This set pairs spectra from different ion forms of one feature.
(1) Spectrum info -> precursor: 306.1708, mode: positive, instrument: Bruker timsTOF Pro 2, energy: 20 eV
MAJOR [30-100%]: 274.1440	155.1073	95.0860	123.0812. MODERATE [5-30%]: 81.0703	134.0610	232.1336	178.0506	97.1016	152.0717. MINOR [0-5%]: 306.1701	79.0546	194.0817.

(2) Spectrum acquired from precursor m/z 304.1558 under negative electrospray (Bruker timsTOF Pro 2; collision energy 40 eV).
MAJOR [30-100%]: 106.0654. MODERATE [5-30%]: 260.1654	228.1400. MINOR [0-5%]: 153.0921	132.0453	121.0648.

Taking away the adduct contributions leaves 305.1635 from 306.1708 as [M+H]+, 305.1631 from 304.1558 as [M-H]-.
Neutral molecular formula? C17H23NO4. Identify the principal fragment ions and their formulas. from the [M-H]- precursor, 260.1654 C16H22NO2-, 228.1400 C15H18NO-, 153.0921 C9H13O2-, 132.0453 C8H6NO-, 106.0654 C7H8N-. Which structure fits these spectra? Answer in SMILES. C1CCC(OC)CC1CC(=O)Nc1ccc(C(=O)O)c(C)c1.
